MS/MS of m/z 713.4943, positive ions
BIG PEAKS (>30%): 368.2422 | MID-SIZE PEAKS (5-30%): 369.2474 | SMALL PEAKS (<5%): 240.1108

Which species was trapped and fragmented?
[2M+Na]+
Molecular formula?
C19H31N5O
Which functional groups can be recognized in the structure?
tertiary amine, urea, pyridine, piperidine, pyrrolidine
What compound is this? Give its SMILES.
CN(C)CC1CCN(C(=O)NC2CCN(Cc3ccncc3)CC2)C1
MS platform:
Bruker timsTOF Pro 2
Energy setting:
40 eV
Collision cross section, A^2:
272.4
